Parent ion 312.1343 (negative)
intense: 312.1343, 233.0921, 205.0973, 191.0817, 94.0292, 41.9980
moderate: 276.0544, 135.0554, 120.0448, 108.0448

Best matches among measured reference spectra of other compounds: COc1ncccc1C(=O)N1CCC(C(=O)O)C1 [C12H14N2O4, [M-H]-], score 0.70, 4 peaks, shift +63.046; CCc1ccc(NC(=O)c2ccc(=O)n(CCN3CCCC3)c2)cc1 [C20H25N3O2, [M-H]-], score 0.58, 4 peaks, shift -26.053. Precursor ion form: [M-H]-. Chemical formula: C17H19N3O3. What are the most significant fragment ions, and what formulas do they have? 205.0973 C11H13N2O2-, 191.0817 C10H11N2O2-, 94.0292 C5H4NO-. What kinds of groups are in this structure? amide, alcohol, pyridine. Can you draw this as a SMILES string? O=C(NCC(O)c1ccccn1)c1ccnc(OCC2CC2)c1. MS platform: Orbitrap ID-X. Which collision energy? NCE 30%.
